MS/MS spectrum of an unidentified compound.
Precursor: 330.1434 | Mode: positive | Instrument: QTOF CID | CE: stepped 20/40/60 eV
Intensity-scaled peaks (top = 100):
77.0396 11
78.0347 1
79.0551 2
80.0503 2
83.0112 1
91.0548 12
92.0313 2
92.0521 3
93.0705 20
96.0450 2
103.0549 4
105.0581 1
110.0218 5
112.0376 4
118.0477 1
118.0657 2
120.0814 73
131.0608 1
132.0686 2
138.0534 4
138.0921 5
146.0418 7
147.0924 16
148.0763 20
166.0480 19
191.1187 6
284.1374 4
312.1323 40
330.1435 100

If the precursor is [M+H]+, then M = 330.1434 - 1.0073 = 329.1361 Da.
Considering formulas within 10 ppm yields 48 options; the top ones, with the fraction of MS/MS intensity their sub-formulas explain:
C10H16FN9O3 +0.3 ppm, 100%
C16H22F2NO2P +1.5 ppm, 100%
C15H18F3N3O2 +3.1 ppm, 100%
C10H19N9O2S -6.4 ppm, 100%
C15H18F3N3O2 and C10H16FN9O3 tie on the fragments. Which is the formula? C15H18F3N3O2 (+3.1 ppm, RDBE 7).
Fragment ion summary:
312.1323 C15H17F3N3O+, loss of water (H2O)
284.1374 C14H17F3N3+, loss of CH2O2
166.0480 C6H7F3NO+, loss of C9H12N2O
138.0534 C5H7F3N+, loss of C10H12N2O2
112.0376 C3H5F3N+, loss of C12H14N2O2
110.0218 C3H3F3N+, loss of C12H16N2O2
91.0548 C7H7+, loss of C8H12F3N3O2
Give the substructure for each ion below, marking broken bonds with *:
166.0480 *C1CCN(CC(F)(F)F)C1=O
112.0376 *CN(*)CC(F)(F)F
110.0218 *CN(*)CC(F)(F)F
Match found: C15H18F3N3O2 / CC(C)c1ccc(C(=O)NC2CCN(CC(F)(F)F)C2=O)nc1
